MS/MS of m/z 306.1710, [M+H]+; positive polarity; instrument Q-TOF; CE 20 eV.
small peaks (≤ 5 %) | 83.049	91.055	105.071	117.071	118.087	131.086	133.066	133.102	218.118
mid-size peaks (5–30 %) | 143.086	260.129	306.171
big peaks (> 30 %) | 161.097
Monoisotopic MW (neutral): 305.1627
Formula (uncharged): C17H23NO4
Give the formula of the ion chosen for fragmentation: C17H24NO4+
Give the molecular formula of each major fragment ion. 260.129 C15H18NO3+, 161.097 C11H13O+, 143.086 C11H11+
Which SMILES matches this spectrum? CCOC(=O)CCNC(=O)C1(c2ccccc2)CCOCC1
Exam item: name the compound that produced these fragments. ethyl 3-[(4-phenyloxan-4-yl)formamido]propanoate
